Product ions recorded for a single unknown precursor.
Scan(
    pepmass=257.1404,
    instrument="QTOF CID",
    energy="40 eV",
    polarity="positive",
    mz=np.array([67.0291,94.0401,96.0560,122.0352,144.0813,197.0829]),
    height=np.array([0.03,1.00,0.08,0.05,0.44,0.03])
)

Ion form [M+H]+; neutral M computed as 257.1404 - 1.0073 = 256.1331.
10 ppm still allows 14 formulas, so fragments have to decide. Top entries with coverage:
C11H17FN4O2 -1.7 ppm, 73%
C14H16N4O +2.8 ppm, 100%
C7H13FN10 +8.8 ppm, 100%
The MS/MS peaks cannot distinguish C14H16N4O from C7H13FN10. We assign C14H16N4O (+2.8 ppm error, RDBE 9).
Annotated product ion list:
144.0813 C10H10N+, loss of C4H7N3O
122.0352 C5H4N3O+, loss of C9H13N
96.0560 C4H6N3+, loss of C10H11NO
94.0401 C4H4N3+, loss of C10H13NO
Here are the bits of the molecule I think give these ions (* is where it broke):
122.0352 *C(=O)c1nccnc1N
96.0560 *c1nccnc1N
94.0401 *c1nccnc1N
Which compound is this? 3-amino-N-[2-(propan-2-yl)phenyl]pyrazine-2-carboxamide, C14H16N4O, SMILES CC(C)c1ccccc1NC(=O)c1nccnc1N.
